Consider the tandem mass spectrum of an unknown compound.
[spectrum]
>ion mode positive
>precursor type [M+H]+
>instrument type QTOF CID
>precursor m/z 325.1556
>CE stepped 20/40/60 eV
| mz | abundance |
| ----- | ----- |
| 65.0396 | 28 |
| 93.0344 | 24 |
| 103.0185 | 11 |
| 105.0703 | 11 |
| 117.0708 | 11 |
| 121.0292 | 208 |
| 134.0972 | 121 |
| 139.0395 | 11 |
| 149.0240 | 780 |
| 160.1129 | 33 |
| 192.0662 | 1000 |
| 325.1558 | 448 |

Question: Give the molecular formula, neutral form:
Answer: C19H20N2O3
Question: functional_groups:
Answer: carboxylic acid, amide, tertiary amine, benzene ring
Question: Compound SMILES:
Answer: O=C(O)c1ccc(C(=O)NCCN2CCc3ccccc3C2)cc1
